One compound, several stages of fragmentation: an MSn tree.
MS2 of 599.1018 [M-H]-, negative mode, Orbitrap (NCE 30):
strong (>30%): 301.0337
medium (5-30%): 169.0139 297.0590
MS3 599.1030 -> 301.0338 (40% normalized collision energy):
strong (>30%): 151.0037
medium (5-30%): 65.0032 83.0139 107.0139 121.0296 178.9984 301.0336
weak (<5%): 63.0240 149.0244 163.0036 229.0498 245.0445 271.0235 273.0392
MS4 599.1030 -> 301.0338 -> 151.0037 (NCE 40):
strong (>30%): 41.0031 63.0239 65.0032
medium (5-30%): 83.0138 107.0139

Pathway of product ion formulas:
C28H23O15- -(C13H14O8)-> C15H9O7- -(C8H6O3)-> C7H3O4-
FORMULA	C28H24O15
CLASS	Flavonoid glycosides
SMILES	CC1OC(Oc2c(-c3ccc(O)c(O)c3)oc3cc(O)cc(O)c3c2=O)C(O)C(OC(=O)c2cc(O)c(O)c(O)c2)C1O
NAME	3''-Galloylquercitrin
